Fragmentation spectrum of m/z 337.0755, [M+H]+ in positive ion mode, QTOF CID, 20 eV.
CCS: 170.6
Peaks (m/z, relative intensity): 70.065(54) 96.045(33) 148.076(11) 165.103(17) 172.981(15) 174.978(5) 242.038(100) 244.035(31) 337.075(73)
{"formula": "C16H14ClFN2O3", "smiles": "c1c(F)cc(C(=O)N2CCC(Oc3ccccn3)C2)c(O)c1Cl"}
